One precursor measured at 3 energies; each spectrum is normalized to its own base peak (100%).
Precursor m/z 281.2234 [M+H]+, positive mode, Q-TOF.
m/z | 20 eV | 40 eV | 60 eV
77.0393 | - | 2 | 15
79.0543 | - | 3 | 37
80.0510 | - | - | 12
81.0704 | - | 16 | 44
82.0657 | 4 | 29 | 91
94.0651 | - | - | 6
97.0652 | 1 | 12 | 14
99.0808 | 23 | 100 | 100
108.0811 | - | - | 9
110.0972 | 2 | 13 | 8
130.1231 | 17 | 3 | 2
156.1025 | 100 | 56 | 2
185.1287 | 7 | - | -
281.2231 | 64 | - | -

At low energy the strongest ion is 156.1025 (C8H14NO2+), but at high energy 99.0808 (C6H11O+) outgrows it.
formula	C16H28N2O2
smiles	C1CC1C(CNC(=O)N(C)CC1CCOCC1)C1CC1
